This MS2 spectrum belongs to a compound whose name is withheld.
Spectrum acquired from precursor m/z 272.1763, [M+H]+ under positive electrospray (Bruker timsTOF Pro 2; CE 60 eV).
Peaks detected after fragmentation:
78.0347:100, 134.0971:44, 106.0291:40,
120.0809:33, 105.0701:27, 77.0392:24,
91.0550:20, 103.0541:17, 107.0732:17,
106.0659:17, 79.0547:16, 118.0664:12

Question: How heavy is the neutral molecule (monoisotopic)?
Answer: 271.1685
Question: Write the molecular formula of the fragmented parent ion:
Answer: C16H22N3O+
Question: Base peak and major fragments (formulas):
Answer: 134.0971 C9H12N+, 120.0809 C8H10N+, 106.0291 C6H4NO+, 105.0701 C8H9+, 103.0541 C8H7+, 91.0550 C7H7+, 78.0347 C5H4N+, 77.0392 C6H5+
Question: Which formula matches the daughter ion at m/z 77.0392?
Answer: C6H5+
Question: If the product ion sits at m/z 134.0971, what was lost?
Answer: C7H10N2O
Question: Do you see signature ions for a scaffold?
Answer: 77.0392 = phenyl
Question: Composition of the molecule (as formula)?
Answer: C16H21N3O
Question: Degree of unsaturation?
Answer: 8
Question: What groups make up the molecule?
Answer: amide, aniline nitrogen, benzene ring
Question: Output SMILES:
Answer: Cc1cccc(N(C)Cc2ccc(C(=O)N(C)C)[nH]2)c1
